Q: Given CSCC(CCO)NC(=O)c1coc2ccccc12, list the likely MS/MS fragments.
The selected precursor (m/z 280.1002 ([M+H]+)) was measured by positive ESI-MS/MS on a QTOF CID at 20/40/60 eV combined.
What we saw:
(71.0489 5%)
(89.0390 32%)
(101.0422 19%)
(117.0335 5%)
(119.0528 16%)
(145.0288 100%)
(232.0976 10%)
(262.0903 9%)
